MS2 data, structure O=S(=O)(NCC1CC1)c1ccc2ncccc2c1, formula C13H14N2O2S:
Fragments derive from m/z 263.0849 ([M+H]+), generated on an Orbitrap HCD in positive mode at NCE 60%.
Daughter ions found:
30-100%: [129.0572]
5-30%: [209.0380, 146.0600, 161.0471, 130.0651]
0-5%: [128.0494, 117.0572, 118.0650]
